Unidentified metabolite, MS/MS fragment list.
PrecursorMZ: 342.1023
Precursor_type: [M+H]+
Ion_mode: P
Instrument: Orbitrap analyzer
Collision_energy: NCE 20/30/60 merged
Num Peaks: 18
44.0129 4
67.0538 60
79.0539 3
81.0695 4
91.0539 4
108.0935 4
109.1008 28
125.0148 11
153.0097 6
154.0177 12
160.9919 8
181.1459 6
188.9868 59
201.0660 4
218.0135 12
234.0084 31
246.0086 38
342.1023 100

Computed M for [M+H]+: 342.1023 - 1.0073 = 341.0950
My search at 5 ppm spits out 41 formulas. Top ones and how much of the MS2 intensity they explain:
C17H21Cl2NO2 +0.3 ppm, 99%
C11H18F2N3O5P -0.6 ppm, 99%
C16H21ClNO3P +0.8 ppm, 99%
C13H16FN5O3S -2.2 ppm, 98%
Rather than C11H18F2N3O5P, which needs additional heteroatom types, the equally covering C17H21Cl2NO2 is selected (+0.3 ppm, RDBE 7).
Main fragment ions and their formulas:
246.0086 C10H10Cl2NO2+, loss of C7H12
234.0084 C9H10Cl2NO2+, loss of C8H12
218.0135 C9H10Cl2NO+, loss of C8H12O
188.9868 C8H7Cl2O+, loss of C9H15NO
160.9919 C7H7Cl2+, loss of C10H15NO2
153.0097 C8H6ClO+, loss of C9H16ClNO
125.0148 C7H6Cl+, loss of C10H16ClNO2; chlorobenzyl
109.1008 C8H13+, loss of C9H9Cl2NO2
67.0538 C5H7+, loss of C12H15Cl2NO2
What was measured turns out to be CC(Oc1ccc(Cl)cc1Cl)C(=O)NCCC1=CCCCC1, i.e. C17H21Cl2NO2.
